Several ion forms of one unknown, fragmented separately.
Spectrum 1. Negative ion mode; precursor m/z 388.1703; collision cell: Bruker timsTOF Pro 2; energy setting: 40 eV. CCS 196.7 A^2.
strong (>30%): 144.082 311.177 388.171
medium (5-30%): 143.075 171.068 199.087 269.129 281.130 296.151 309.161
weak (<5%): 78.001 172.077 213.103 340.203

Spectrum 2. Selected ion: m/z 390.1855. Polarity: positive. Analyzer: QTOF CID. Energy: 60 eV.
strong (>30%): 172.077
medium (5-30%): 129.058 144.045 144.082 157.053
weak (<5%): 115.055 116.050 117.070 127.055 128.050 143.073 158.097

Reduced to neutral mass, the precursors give 389.1776 from 388.1703 as [M-H]-, 389.1782 from 390.1855 as [M+H]+.
Anyone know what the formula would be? C20H27N3O3S. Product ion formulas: from the [M-H]- precursor, 311.177 C19H23N2O2-; 309.161 C19H21N2O2-; 269.129 C16H17N2O2-; 199.087 C12H11N2O-; 144.082 C10H10N-. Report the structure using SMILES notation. CCc1cccc2c(C(=O)N3CCOC4(CCS(=O)(=NC)CC4)C3)c[nH]c12. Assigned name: 4-(7-ethyl-1H-indole-3-carbonyl)-9-(methylimino)-1-oxa-9lambda6-thia-4-azaspiro[5.5]undecan-9-one.
